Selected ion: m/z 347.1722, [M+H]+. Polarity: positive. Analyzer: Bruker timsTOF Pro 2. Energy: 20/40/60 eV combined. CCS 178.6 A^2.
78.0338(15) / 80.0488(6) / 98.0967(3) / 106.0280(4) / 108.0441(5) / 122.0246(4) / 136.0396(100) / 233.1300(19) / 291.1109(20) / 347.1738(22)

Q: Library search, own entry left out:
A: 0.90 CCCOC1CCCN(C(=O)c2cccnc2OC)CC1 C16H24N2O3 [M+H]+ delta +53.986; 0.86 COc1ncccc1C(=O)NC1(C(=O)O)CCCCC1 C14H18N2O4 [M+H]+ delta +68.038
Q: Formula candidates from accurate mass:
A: C17H22N4O4 (+2.4 ppm), C14H26ClF3N2O2 (+4.1 ppm), C12H28FN2O6P (-5.7 ppm), C12H20F2N8O2 (-8.1 ppm), C10H27FN6O2S2 (+8.2 ppm); 52 CHNOPSFCl formulas within 10 ppm
Q: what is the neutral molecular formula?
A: C17H22N4O4
Q: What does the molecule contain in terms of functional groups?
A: amide; methoxy; pyridine
Q: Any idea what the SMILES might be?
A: COCc1nc(C2CCCCCN2C(=O)c2cccnc2OC)no1
